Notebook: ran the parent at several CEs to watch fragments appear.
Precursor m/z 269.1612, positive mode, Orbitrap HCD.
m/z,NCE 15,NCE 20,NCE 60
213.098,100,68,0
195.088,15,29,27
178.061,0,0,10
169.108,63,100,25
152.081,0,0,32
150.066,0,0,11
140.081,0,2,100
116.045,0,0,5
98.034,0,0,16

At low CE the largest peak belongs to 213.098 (C8H13N4O3+); by high CE, 140.081 (C6H10N3O+) is largest.
Adduct	[M+H]+
Fragments	213.098 C8H13N4O3+, 195.088 C8H11N4O2+, 169.108 C7H13N4O+, 152.081 C7H10N3O+, 150.066 C7H8N3O+, 140.081 C6H10N3O+, 98.034 C3H4N3O+
Formula	C12H20N4O3
Smiles	CC(C)(C)OC(=O)N1CCCC(c2n[nH]c(=O)[nH]2)C1
